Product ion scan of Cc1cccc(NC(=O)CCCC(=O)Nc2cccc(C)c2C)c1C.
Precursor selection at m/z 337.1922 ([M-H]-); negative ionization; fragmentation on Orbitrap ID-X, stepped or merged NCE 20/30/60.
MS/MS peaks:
337.191 100 C21H25N2O2-
120.081 91 C8H10N-
216.102 76 C13H14NO2-
69.034 42 C4H5O-
174.092 39 C11H12NO-
